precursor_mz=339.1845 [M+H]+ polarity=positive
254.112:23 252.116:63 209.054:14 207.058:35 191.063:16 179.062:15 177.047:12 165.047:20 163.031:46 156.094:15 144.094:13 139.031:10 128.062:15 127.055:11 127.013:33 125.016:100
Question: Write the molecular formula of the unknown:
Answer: C18H27ClN2O2
Question: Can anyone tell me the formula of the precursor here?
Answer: C18H28ClN2O2+
Question: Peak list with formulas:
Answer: 252.116 C14H19ClNO+, 163.031 C10H8Cl+, 125.016 C7H6Cl+
Question: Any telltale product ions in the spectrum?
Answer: 125.016 = chlorobenzyl
Question: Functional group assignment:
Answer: amide, secondary amine, benzene ring, aryl chloride
Question: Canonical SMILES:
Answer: CCCNC(=O)C(C)NCC1(c2cccc(Cl)c2)CCOCC1
Question: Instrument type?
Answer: Bruker timsTOF Pro 2
Question: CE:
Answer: 40 eV
Question: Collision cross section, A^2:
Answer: 186.8
